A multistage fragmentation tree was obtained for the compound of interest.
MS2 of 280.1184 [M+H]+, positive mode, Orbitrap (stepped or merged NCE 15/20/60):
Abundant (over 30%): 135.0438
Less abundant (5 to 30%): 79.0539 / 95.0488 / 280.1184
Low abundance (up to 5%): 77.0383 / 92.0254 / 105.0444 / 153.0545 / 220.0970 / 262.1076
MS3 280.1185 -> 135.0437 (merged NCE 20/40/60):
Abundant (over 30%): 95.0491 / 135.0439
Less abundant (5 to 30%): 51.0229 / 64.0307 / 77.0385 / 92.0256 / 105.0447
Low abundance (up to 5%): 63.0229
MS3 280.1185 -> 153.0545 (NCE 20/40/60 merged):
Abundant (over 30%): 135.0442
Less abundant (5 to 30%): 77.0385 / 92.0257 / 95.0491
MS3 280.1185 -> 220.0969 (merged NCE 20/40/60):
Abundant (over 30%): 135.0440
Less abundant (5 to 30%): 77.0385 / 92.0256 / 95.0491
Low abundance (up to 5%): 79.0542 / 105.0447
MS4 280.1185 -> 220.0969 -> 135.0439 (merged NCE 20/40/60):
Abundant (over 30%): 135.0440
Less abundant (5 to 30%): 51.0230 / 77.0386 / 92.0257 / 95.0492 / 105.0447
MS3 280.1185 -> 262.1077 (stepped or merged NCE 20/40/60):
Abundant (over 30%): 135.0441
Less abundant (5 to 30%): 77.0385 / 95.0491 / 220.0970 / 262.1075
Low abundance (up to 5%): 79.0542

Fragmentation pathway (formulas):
C14H18NO5+ -(C6H11NO3)-> C8H7O2+
C14H18NO5+ -(C2H4O2)-> C12H14NO3+ -(C4H7NO)-> C8H7O2+
C14H18NO5+ -(H2O)-> C14H16NO4+
formula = C14H17NO5
smiles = COc1ccccc1C(=O)N1CCOCC1CC(=O)O
